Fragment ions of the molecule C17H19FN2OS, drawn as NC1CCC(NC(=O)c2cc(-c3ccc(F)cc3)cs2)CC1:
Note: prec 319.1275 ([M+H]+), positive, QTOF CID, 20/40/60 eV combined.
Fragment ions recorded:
205.012	100	C11H6FOS+
319.127	70	C17H20FN2OS+
302.101	65	C17H17FNOS+
133.045	59
222.039	30	C11H9FNOS+
81.071	19	C6H9+
179.033	18	C10H8FS+
79.055	8
207.009	7
177.018	5	C10H6FS+
98.097	5	C6H12N+
115.055	4
146.052	3
159.027	2	C10H7S+
Ion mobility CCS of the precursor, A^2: 184.8
